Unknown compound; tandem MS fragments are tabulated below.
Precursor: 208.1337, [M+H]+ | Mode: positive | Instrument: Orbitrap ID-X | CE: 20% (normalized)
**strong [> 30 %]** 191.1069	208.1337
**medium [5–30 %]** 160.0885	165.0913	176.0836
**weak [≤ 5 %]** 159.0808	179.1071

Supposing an [M+H]+ ion, M works out to 208.1337 - 1.0073 = 207.1264 Da.
For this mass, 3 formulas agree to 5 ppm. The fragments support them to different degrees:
C5H17N7S -0.9 ppm, 0%
C12H17NO2 +2.4 ppm, 99%
C9H18FNO3 -3.1 ppm, 0%
Discriminating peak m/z 160.0885: C12H17NO2 explains as C11H12O+; C5H17N7S has no candidate.
The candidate C12H17NO2 wins on explained fragment intensity; error +2.4 ppm, RDBE 5.
Fragment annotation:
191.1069 C12H15O2+, loss of ammonia (H3N)
176.0836 C11H12O2+, loss of CH6N
165.0913 C10H13O2+, loss of C2H5N
160.0885 C11H12O+, loss of CH6NO
Which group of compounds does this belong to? Organoheterocyclic compounds / Tetrahydroisoquinolines
Spectrum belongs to Salsolidine (C12H17NO2); structure given as COc1cc2c(cc1OC)C(C)NCC2.
